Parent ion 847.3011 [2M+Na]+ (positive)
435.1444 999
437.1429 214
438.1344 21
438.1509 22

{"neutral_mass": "412.1554", "formula": "C23H25ClN2O3", "rdbe": "12", "groups": "amide, lactam, benzene ring, aryl chloride", "smiles": "CN1C(=O)CCc2cc(C(=O)NCC3(c4ccccc4Cl)CCOCC3)ccc21", "instrument": "Bruker timsTOF Pro 2", "collision_energy": "20/40/60 eV combined"}
